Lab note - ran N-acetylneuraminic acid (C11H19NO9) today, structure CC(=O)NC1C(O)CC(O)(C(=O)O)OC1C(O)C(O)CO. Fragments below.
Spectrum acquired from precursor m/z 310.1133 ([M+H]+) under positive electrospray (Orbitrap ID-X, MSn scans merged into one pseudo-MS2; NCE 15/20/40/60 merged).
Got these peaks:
mz,Intensity [%],Ion
274.092,100,C11H16NO7+
121.028,71,
65.038,45,
167.034,34,C8H7O4+
292.103,25,C11H18NO8+
197.044,22,C9H9O5+
256.082,12,C11H14NO6+
179.034,12,
151.039,12,
84.044,12,C4H6NO+
232.082,11,C9H14NO6+
60.044,10,C2H6NO+
68.049,10,C4H6N+
215.055,9,C9H11O6+
172.061,8,C7H10NO4+
214.071,8,C9H12NO5+
43.018,8,C2H3O+
67.054,8,
95.049,7,
96.044,7,C5H6NO+
